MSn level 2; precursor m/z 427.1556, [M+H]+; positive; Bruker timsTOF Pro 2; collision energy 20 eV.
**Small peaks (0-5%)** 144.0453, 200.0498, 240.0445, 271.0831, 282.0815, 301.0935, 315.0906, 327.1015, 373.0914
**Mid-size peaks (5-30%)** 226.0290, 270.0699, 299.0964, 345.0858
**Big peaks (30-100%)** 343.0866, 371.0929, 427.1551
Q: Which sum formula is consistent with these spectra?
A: C20H22N6O3S
Q: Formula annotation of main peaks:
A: 371.0929 C16H15N6O3S+, 327.1015 C15H15N6OS+
Q: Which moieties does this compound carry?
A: amide; carbamate; benzene ring; thiazole
Q: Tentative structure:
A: CC(C)(C)OC(=O)N1CCc2nc(NC(=O)c3cn(-c4ccccc4)nn3)sc2C1
